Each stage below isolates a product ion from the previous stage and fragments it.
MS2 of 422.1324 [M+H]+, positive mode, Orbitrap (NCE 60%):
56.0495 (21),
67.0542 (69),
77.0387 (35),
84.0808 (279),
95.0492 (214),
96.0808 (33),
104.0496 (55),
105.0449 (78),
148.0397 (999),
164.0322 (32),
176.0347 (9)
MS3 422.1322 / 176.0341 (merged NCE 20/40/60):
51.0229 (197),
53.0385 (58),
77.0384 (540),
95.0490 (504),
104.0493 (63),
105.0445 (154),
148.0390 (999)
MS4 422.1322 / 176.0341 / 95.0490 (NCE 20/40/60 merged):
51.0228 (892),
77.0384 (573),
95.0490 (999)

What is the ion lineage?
C20H19F3N3O4+, minus C11H13F3N2O gives C9H6NO3+
Neutral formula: C20H18F3N3O4. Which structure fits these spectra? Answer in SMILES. O=C(Cn1c(=O)oc2ccccc21)N1CCC(COc2cccc(C(F)(F)F)n2)C1.
